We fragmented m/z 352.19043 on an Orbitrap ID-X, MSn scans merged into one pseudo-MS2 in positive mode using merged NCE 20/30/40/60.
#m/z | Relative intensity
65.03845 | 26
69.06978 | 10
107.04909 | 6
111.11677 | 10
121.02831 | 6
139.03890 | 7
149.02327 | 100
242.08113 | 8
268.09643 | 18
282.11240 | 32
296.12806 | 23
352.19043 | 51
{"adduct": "[M+H]+", "formula": "C22H25NO3", "groups": "carboxylic acid, amide, benzene ring", "smiles": "CC1(C)CCC(C)(C)c2cc(NC(=O)c3ccc(C(=O)O)cc3)ccc21", "name": "Tamibarotene"}
